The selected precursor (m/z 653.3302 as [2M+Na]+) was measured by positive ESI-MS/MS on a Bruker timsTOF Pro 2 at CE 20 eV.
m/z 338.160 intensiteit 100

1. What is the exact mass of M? 315.1695
2. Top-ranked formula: C16H21N5O2
